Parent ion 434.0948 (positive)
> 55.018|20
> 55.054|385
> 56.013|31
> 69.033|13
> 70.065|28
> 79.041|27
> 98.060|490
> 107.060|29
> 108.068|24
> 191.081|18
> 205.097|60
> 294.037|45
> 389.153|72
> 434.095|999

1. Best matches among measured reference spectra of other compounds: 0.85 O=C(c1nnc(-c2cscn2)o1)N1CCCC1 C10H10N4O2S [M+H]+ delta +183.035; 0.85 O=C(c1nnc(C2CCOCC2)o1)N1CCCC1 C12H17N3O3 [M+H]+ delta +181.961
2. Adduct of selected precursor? [M+H]+
3. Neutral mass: 433.0878
4. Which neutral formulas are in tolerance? C18H19N5O4S2 (-0.7 ppm), C34H11N (-3.8 ppm), C16H26Cl2FNO5S (-4.0 ppm), C13H20ClF3N5O4P (-4.2 ppm); 145 CHNOPSFCl formulas within 5 ppm
5. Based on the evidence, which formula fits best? C18H19N5O4S2
6. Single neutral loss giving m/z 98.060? C13H12N4O3S2
7. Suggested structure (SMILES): Cc1sc(-c2nnc(C(=O)N3CCCC3)o2)cc1S(=O)(=O)NCc1cccnc1
8. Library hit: 2-METHYL-N-[(PYRIDIN-3-YL)METHYL]-5-[5-(PYRROLIDINE-1-CARBONYL)-1,3,4-OXADIAZOL-2-YL]THIOPHENE-3-SULFONAMIDE
9. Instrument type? Orbitrap ID-X, MSn scans merged into one pseudo-MS2
10. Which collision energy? stepped or merged NCE 15/20/40/60
